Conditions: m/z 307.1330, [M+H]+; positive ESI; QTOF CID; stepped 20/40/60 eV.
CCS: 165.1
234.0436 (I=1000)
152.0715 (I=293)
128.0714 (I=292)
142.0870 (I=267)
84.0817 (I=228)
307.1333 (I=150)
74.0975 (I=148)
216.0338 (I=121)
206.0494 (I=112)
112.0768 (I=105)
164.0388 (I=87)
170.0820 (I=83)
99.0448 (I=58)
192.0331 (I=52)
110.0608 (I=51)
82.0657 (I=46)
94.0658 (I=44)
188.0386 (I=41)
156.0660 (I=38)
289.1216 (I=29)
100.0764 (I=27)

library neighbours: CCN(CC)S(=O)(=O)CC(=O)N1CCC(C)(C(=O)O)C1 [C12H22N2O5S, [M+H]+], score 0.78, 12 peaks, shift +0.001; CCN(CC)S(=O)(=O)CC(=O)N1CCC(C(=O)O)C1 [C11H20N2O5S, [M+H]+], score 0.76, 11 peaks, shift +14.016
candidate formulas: C8H18F4N6S (+2.4 ppm), C12H22N2O5S (+2.6 ppm), C15H19ClN4O (+3.2 ppm), C9H20F2N2O7 (+6.1 ppm); 43 CHNOPSFCl formulas within 10 ppm
formula: C12H22N2O5S
diagnostic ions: 84.0817 = tetrahydropyridinium (piperidine type)
smiles: CCN(CC)S(=O)(=O)CC(=O)N1CCCC(C(=O)O)C1
